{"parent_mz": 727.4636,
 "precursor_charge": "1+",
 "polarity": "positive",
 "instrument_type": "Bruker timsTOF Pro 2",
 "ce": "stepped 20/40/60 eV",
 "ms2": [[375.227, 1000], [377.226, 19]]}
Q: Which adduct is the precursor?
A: [2M+Na]+
Q: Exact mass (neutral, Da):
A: 352.2362
Q: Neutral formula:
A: C19H32N2O4
Q: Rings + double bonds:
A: 5
